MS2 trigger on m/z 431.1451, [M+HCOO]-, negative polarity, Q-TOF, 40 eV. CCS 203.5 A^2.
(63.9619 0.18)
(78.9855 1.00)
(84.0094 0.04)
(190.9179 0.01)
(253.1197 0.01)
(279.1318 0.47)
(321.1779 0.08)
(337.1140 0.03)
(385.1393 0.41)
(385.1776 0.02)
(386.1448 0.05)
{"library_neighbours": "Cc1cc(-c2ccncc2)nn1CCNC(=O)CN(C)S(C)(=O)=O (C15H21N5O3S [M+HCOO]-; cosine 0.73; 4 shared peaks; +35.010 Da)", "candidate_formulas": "C15H22F4N2O5 (+1.1 ppm), C18H24F2N2O3S (-1.7 ppm), C16H21F3N6S (-8.2 ppm); 120 CHNOPSFCl formulas within 10 ppm", "formula": "C18H24F2N2O3S", "groups": "sulfone; urea; benzene ring; piperidine; aryl fluoride", "smiles": "CC1CS(=O)(=O)CC1NC(=O)N1CCC(Cc2c(F)cccc2F)CC1", "name": "4-[(2,6-difluorophenyl)methyl]-N-[(3S,4R)-4-methyl-1,1-dioxo-1lambda6-thiolan-3-yl]piperidine-1-carboxamide"}
